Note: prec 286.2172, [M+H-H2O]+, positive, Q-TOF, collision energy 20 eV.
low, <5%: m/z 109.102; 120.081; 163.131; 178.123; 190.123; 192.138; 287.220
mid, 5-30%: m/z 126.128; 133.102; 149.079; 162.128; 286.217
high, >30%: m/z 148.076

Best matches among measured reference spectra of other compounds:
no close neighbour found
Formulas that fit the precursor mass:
C16H30FNO3 (-1.6 ppm), C19H29NO2 (+2.2 ppm), C16H33NO2S (-8.9 ppm), C14H27F2N5 (-9.8 ppm); 7 CHNOPSFCl formulas within 10 ppm
Anyone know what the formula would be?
C19H29NO2
In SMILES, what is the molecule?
C(C(=O)NCC1(O)CCCC1(C)C)c1cccc(C(C)C)c1
